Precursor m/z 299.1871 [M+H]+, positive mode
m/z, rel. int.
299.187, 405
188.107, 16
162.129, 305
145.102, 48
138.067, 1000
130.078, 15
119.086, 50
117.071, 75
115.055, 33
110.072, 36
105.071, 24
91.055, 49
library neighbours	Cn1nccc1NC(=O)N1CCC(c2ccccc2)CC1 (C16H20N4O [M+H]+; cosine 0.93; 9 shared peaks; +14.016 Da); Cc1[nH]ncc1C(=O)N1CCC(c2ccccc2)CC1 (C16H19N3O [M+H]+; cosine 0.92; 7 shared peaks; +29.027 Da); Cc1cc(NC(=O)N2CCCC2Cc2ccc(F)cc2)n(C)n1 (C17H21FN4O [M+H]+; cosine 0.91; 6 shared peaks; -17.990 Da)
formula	C17H22N4O
smiles	Cc1cc(NC(=O)N2CCCc3ccccc3CC2)n(C)n1
instrument	Bruker timsTOF Pro 2
collision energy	20/40/60 eV combined
ccs	169.8
